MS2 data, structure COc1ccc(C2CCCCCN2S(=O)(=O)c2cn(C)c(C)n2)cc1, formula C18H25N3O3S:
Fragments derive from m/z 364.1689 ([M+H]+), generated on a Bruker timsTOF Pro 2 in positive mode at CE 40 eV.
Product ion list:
> 30 %: 121.066 [C8H9O+] 159.023. 5–30 %: 91.055 [C7H7+] 95.061 [C5H7N2+] 101.018 [C3H5N2S+] 147.081 [C10H11O+] 162.092 [C10H12NO+] 177.034 188.049. ≤ 5 %: 115.033 [C4H7N2S+] 135.082 [C9H11O+] 143.028 [C5H7N2OS+] 159.082 [C11H11O+] 160.088 161.097 [C11H13O+] 364.169 [C18H26N3O3S+].
CCS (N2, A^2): 180.3
